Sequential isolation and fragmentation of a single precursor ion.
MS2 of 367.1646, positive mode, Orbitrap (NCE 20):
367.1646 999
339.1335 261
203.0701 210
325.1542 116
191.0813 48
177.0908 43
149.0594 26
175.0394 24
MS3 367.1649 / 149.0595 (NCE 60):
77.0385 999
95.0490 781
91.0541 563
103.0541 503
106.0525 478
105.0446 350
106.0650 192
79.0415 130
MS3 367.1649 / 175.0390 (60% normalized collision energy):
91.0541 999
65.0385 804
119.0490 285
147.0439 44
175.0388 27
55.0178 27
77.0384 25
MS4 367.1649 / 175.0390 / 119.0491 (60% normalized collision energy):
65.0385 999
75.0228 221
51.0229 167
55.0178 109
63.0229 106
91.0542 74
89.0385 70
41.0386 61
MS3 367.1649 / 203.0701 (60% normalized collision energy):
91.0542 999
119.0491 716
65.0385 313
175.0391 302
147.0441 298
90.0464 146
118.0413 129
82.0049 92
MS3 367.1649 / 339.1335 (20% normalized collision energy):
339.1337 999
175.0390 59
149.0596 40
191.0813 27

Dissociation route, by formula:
C21H23N2O4+, minus C12H14N2O2 gives C9H9O2+
C21H23N2O4+, minus C11H16N2O gives C10H7O3+, minus C2O2 gives C8H7O+
C21H23N2O4+, minus C9H12N2O gives C12H11O3+
C21H23N2O4+, minus C2H4 gives C19H19N2O4+
{"adduct": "[M+H]+", "formula": "C21H22N2O4", "class": "Anilides", "smiles": "CCOc1ccc2oc(C)c(C(=O)Nc3ccc(N(C)C(C)=O)cc3)c2c1", "name": "5-ETHOXY-2-METHYL-N-[4-(N-METHYLACETAMIDO)PHENYL]-1-BENZOFURAN-3-CARBOXAMIDE"}
